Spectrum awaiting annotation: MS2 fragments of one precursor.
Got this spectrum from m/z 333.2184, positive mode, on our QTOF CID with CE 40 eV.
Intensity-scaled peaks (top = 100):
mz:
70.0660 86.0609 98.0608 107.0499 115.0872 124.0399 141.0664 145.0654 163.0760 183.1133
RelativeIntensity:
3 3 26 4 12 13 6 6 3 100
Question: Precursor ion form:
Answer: [M+H]+
Question: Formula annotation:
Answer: C19H28N2O3
Question: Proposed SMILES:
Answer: N1(C(=O)CCCOc2ccc(C(C)(C)C)cc2)CCC(C(N)=O)C1
